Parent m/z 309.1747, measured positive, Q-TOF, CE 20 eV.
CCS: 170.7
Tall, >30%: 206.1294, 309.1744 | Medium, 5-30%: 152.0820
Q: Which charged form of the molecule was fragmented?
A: [M+H]+
Q: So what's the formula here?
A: C15H24N4OS
Q: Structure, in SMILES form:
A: S1CCC(NC2CCN(c3nccn(CC)c3=O)CC2)C1
